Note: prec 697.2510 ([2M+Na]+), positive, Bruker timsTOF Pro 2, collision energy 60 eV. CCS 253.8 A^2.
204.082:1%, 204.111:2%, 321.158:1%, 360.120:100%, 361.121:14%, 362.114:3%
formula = C15H20ClN5O2
smiles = CCc1n[nH]c(C(=O)NC2CCC(Cc3nnc(C)o3)C2)c1Cl
